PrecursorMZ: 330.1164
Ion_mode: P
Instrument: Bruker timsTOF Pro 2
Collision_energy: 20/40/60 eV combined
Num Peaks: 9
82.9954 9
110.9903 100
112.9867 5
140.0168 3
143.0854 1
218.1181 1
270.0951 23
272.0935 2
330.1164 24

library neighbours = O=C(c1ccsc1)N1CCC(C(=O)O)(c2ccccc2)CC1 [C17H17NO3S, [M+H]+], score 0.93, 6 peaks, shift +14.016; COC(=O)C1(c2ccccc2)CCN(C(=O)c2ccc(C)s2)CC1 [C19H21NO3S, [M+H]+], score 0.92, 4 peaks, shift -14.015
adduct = [M+H]+
formula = C18H19NO3S
rdbe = 10
smiles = COC(=O)C1(c2ccccc2)CCN(C(=O)c2ccsc2)CC1
